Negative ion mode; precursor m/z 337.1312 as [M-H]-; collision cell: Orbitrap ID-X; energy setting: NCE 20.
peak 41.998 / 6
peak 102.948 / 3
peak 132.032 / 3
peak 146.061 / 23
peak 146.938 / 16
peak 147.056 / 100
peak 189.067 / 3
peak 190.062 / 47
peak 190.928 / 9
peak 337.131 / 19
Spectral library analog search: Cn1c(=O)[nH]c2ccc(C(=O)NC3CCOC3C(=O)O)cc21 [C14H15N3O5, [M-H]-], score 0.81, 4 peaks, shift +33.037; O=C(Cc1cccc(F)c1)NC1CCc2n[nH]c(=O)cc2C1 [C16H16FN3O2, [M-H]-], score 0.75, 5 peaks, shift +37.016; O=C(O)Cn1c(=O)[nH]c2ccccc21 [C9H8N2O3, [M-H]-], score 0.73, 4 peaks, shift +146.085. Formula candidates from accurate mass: C15H19FN4O4 (-1.6 ppm), C18H18N4O3 (+1.7 ppm), C18H26O2S2 (+3.1 ppm), C15H22ClF3N2O (+3.6 ppm); 26 CHNOPSFCl formulas within 5 ppm. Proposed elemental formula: C18H18N4O3. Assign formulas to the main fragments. 190.062 C9H8N3O2-; 147.056 C8H7N2O-; 146.061 C9H8NO-. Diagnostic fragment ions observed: 41.998 = cyanate. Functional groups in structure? amide; methoxy; benzene ring; pyridine; pyrazole. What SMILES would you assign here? COc1ccn2ncc(C(=O)NC(Cc3ccccc3)C(N)=O)c2c1.
